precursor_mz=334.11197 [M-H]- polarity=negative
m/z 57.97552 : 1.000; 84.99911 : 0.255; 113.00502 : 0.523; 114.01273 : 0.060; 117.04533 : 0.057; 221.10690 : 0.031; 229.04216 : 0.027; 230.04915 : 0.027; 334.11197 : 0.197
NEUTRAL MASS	335.1205
CANDIDATE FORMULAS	C16H19FN3O2P (-1.9 ppm), C14H22FNO5S (-3.1 ppm), C14H19F2NO6 (+3.6 ppm), C18H17N5S (-3.6 ppm), C10H18FN7O3S (+5.0 ppm); 30 CHNOPSFCl formulas within 5 ppm
FORMULA	C18H17N5S
NAME	N-(2-methylbenzyl)-4-(3-methyl[1,2,4]triazolo[3,4-b][1,3,4]thiadiazol-6-yl)aniline
SMILES	Cc1ccccc1CNc1ccc(-c2nn3c(C)nnc3s2)cc1
INSTRUMENT	Orbitrap ID-X, MSn scans merged into one pseudo-MS2
COLLISION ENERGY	NCE 20/30/40/60 merged
